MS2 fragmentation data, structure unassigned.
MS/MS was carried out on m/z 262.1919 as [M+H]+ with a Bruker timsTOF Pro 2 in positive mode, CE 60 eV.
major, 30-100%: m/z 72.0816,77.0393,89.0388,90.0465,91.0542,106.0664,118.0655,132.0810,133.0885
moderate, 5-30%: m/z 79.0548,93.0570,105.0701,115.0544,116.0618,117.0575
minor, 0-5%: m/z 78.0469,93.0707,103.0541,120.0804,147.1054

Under [M+H]+, neutral M equals 262.1919 - 1.0073 = 261.1846 Da.
A 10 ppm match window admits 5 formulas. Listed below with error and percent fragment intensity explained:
C15H23N3O +2.0 ppm, 100%
C12H24FN3O2 -2.4 ppm, 24%
C8H20FN9 +7.9 ppm, 59%
Best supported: C15H23N3O, mass error +2.0 ppm, RDBE 6.
With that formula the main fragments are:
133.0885 C9H11N+, loss of C6H13N2O
132.0810 C9H10N+, loss of C6H14N2O
118.0655 C8H8N+, loss of C7H16N2O
106.0664 C7H8N+, loss of C8H16N2O
91.0542 C7H7+, loss of C8H17N3O; benzyl/tropylium
90.0465 C7H6+, loss of C8H18N3O
89.0388 C7H5+, loss of C8H19N3O
77.0393 C6H5+, loss of C9H19N3O; phenyl
72.0816 C4H10N+, loss of C11H14N2O
Fragments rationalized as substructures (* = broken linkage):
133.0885 *c1cccc(NC(C)C)c1
132.0810 *c1cccc(NC(C)C)c1
91.0542 *Cc1cccc(*)c1
90.0465 *Cc1cccc(*)c1
Formula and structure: C15H23N3O; CC(C)Nc1cccc(CNC(=O)N(C)C2CC2)c1
